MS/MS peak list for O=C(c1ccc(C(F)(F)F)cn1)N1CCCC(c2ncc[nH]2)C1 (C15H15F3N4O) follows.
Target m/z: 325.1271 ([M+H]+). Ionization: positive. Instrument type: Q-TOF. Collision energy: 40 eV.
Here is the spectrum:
peak_mz | 81.0462 | 95.0616 | 119.0612 | 120.0690 | 122.0848 | 123.0928 | 133.0773 | 135.0927 | 146.0220 | 150.1038 | 164.0329 | 174.0174 | 178.0985 | 203.0437 | 243.0745 | 256.0698 | 257.0902 | 268.0701 | 296.1011 | 325.1282
I(rel) | 12 | 8 | 8 | 18 | 8 | 57 | 5 | 100 | 96 | 10 | 12 | 35 | 8 | 5 | 5 | 8 | 5 | 5 | 23 | 52
ann | - | - | - | - | - | - | - | - | C6H3F3N+ | - | - | C7H3F3NO+ | C9H12N3O+ | C8H6F3N2O+ | C11H10F3N2O+ | - | C12H12F3N2O+ | C12H9F3N3O+ | C14H13F3N3O+ | C15H16F3N4O+
CCS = 171.8
